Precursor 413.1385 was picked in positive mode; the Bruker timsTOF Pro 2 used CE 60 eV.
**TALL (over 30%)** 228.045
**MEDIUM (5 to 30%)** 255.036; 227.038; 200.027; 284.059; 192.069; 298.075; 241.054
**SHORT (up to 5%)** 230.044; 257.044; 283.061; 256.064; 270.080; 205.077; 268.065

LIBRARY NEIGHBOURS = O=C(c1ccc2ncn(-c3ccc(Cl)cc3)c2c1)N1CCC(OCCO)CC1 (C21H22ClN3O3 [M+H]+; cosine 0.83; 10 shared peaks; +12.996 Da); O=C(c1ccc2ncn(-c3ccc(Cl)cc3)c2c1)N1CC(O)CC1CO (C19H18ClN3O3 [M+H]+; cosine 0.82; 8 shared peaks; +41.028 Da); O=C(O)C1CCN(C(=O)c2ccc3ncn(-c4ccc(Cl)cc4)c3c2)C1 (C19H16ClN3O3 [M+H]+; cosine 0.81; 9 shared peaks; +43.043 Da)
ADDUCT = [M+H]+
FORMULA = C21H21ClN4O3
FRAGMENTS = 298.075 C16H13ClN3O+; 284.059 C15H11ClN3O+; 227.038 C13H8ClN2+
SMILES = c1c(C(=O)N(C)CC(=O)N2CCOCC2)ccc2ncn(-c3ccc(Cl)cc3)c12
